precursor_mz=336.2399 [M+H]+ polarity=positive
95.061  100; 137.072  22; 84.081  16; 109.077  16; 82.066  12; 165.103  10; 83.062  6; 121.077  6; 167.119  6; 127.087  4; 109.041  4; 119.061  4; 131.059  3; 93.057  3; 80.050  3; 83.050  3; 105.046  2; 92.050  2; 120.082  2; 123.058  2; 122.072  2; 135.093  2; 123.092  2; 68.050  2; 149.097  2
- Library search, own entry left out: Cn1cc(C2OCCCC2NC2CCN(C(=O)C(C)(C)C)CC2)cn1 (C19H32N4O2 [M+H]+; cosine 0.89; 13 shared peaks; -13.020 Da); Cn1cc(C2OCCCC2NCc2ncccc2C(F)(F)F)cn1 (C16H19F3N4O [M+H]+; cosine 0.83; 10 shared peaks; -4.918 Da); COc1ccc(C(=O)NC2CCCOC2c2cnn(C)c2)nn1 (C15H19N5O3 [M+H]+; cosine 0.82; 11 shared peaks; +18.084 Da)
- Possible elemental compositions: C17H29N5O2 (+1.5 ppm), C17H37NOS2 (+2.9 ppm), C16H34ClN3O2 (-4.0 ppm), C16H33NO6 (+5.5 ppm); 11 CHNOPSFCl formulas within 10 ppm
- Candidate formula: C17H29N5O2
- Peak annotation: 137.072 C7H9N2O+, 109.077 C6H9N2+, 95.061 C5H7N2+, 84.081 C5H10N+, 82.066 C5H8N+
- Any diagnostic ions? 84.081 = tetrahydropyridinium (piperidine type)
- Inferred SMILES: CCNC(=O)N1CCC(NC2CCCOC2c2cnn(C)c2)CC1
- Which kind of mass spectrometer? Bruker timsTOF Pro 2
- Collision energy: 60 eV
- Collision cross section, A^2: 178.9
